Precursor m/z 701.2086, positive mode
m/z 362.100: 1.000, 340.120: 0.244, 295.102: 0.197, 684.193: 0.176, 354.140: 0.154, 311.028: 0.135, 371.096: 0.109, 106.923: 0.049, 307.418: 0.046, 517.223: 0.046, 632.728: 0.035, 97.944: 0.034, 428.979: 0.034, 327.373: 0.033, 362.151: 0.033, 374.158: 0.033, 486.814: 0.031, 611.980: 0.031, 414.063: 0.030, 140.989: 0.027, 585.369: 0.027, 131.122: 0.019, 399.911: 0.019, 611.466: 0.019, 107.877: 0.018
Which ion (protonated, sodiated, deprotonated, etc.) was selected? [2M+Na]+
Which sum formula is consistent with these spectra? C14H17F4NO4
Canonical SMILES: COc1ccc(OCC(F)(F)C(F)F)c(C(=O)NCC(C)O)c1
Instrument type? Bruker timsTOF Pro 2
Collision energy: 20/40/60 eV combined
CCS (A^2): 236.1
